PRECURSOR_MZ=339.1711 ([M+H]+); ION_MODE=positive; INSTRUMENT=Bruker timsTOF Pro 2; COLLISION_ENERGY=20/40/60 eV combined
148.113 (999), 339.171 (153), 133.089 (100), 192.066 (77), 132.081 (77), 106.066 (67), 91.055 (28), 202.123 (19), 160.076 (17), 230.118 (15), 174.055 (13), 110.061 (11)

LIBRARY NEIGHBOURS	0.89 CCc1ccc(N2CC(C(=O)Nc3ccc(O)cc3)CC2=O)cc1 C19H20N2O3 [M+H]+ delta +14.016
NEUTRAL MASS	338.1630
CANDIDATE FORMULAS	C14H28Cl2N4O (-0.6 ppm), C20H22N2O3 (+2.3 ppm), C18H19FN6 (-5.0 ppm), C18H21F3N2O (+9.5 ppm); 45 CHNOPSFCl formulas within 10 ppm
FORMULA	C20H22N2O3
FRAGMENTS	192.066 C10H10NO3+, 148.113 C10H14N+, 133.089 C9H11N+, 132.081 C9H10N+, 106.066 C7H8N+
SMILES	CC(C)c1cccc(N2CC(C(=O)Nc3ccccc3O)CC2=O)c1
